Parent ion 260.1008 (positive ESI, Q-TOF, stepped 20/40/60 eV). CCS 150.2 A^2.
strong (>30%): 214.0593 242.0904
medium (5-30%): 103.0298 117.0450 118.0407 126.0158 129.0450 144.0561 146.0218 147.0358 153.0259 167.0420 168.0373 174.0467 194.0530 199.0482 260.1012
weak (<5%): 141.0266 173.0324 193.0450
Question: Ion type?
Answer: [M+H]+
Question: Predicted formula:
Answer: C11H12F3N3O
Question: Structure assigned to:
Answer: 2-[ethyl(2-hydroxyethyl)amino]-6-(trifluoromethyl)pyridine-3-carbonitrile
Question: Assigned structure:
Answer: CCN(CCO)c1nc(C(F)(F)F)ccc1C#N
